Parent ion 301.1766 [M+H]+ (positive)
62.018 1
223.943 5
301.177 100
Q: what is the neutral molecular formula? C15H20N6O. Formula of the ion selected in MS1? C15H21N6O+. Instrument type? Orbitrap ID-X. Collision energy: 20% (normalized).
